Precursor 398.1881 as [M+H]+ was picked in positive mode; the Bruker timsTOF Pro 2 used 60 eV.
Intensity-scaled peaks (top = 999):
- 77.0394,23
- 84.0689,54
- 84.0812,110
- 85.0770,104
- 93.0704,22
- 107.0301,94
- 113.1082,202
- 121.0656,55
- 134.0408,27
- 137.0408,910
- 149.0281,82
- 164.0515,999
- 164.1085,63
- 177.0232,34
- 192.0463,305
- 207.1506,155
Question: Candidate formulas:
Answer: C23H28NO3P (+0.4 ppm), C22H24FN3O3 (+1.6 ppm), C17H25ClFN7O (+3.8 ppm), C22H27ClF3N (+6.1 ppm), C12H28N7O6P (-7.7 ppm); 85 CHNOPSFCl formulas within 10 ppm
Question: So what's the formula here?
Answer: C22H24FN3O3
Question: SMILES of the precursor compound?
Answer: COc1ccc(F)c2[nH]c(C(=O)N3CCN(CCOc4ccccc4)CC3)cc12
Question: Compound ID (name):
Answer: 7-fluoro-4-methoxy-2-[4-(2-phenoxyethyl)piperazine-1-carbonyl]-1H-indole
